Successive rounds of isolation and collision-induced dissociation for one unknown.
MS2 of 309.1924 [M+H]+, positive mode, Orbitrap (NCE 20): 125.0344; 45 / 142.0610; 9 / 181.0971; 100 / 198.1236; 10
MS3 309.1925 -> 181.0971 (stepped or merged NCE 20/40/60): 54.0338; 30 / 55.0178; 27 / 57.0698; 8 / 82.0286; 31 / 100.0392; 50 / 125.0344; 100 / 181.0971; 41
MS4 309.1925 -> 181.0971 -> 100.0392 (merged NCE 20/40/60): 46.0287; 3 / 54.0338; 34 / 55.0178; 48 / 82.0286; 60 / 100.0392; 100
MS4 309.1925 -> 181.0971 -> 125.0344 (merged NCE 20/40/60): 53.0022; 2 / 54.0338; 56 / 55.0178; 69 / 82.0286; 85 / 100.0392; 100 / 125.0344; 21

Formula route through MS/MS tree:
C15H25N4O3+ -(C6H12N2O)-> C9H13N2O2+ -(C4H8)-> C5H5N2O2+
FORMULA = C15H24N4O3
SMILES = C(=O)(NCc1cn(C(C)(C)C)c(=O)[nH]c1=O)NCC1CCC1
